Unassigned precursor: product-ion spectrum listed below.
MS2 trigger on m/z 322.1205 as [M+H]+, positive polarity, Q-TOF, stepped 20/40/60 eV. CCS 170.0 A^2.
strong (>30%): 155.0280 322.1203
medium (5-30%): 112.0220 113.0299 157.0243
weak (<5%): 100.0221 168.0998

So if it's [M+H]+, the molecule itself is 322.1205 - 1.0073 = 321.1132 Da.
Elemental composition C13H18F3N3OS (+3.0 ppm, RDBE 5), picked from 53 formulas within 10 ppm.
Can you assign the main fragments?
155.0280 C6H7N2OS+, loss of C7H12F3N
112.0220 C5H6NS+, loss of C8H13F3N2O
Hence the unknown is Cc1ncc(CNC(=O)N(CCC(F)(F)F)C2CCC2)s1, corresponding to C13H18F3N3OS.
